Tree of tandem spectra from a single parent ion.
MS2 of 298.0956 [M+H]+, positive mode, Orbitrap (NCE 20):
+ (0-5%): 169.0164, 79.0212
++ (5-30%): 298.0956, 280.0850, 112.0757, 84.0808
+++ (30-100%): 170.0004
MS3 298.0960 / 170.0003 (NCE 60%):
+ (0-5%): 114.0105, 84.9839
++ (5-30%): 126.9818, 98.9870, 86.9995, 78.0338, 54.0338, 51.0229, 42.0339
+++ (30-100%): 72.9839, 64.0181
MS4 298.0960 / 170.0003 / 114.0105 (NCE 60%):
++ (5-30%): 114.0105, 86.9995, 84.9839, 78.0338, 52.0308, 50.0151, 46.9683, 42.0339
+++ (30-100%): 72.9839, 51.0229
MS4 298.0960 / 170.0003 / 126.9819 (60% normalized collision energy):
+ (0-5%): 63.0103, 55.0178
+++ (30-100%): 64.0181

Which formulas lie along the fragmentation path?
C13H17ClN3O3+, minus C6H12N2O gives C7H5ClNO2+, minus C2O2 gives C5H5ClN+
C13H17ClN3O3+, minus C6H12N2O gives C7H5ClNO2+, minus C2H3O gives C5H2ClNO+
Question: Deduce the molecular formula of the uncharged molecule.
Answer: C13H16ClN3O3
Question: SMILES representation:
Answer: COc1ncc(C(=O)NC2CCCCNC2=O)cc1Cl
